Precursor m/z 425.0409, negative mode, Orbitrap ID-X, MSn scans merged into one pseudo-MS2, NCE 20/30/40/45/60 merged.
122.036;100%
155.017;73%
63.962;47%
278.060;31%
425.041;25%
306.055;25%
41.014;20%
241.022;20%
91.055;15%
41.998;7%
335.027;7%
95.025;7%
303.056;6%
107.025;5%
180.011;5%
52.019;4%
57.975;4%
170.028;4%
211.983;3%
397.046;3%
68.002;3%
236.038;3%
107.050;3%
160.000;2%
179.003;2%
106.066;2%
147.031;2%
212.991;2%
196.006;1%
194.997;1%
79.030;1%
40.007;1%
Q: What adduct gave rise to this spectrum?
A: [M-H]-
Q: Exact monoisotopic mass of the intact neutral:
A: 426.0490
Q: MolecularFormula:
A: C16H18N4O4S3
Q: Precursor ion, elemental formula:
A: C16H17N4O4S3-
Q: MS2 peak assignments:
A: 335.027 C13H11N4O3S2-, 241.022 C8H9N4OS2-, 155.017 C7H7O2S-, 107.025 C5H3N2O-, 95.025 C4H3N2O-, 91.055 C7H7-, 63.962 O2S-, 41.998 CNO-
Q: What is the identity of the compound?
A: N-[5-(ETHYLSULFANYL)-1,3,4-THIADIAZOL-2-YL]-1-(4-METHYLBENZENESULFONYL)-5-OXOPYRROLIDINE-2-CARBOXAMIDE
Q: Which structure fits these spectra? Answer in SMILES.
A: O=C1CCC(C(=O)Nc2nnc(SCC)s2)N1S(=O)(=O)c1ccc(C)cc1
